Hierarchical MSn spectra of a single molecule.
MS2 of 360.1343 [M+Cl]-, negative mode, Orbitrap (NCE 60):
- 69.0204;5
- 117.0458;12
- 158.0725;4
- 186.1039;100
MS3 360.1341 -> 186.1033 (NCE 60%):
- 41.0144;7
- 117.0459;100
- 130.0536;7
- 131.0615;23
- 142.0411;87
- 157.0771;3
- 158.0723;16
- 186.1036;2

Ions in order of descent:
C16H19ClN7O- -(C5H7ClN4O)-> C11H12N3-
- Formula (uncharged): C16H19N7O
- Structure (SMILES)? O=C(CCCn1cnnn1)N1CCCC1c1nc2ccccc2[nH]1
